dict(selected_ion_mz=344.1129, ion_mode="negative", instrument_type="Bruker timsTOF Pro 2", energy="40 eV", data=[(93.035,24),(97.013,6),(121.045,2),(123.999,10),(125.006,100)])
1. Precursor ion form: [M-H]-
2. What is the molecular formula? C19H20FNO2S
3. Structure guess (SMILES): O=C(NCCS(=O)c1ccccc1)C1(c2cccc(F)c2)CCC1
4. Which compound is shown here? N-[2-(benzenesulfinyl)ethyl]-1-(3-fluorophenyl)cyclobutane-1-carboxamide
